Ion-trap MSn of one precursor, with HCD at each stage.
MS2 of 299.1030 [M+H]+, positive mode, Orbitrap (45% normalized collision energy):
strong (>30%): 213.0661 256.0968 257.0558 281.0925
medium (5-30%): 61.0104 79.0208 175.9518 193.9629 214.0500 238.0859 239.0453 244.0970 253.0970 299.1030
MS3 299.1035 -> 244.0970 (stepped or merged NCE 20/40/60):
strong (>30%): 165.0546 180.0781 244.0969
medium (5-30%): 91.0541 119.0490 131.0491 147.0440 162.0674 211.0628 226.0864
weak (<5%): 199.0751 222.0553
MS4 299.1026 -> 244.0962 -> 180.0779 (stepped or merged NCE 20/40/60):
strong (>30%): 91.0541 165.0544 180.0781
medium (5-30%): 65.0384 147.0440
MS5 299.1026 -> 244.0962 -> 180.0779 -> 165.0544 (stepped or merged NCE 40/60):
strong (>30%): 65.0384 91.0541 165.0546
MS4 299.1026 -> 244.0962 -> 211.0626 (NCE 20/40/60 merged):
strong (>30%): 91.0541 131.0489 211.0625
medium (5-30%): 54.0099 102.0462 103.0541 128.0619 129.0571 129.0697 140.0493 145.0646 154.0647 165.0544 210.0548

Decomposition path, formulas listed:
C16H15N2O4+ -(C2HNO)-> C14H14NO3+ -(CH5O)-> C13H9NO2+
{"formula": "C16H14N2O4", "name": "amlexanox", "smiles": "CC(C)c1ccc2oc3nc(N)c(C(=O)O)cc3c(=O)c2c1"}
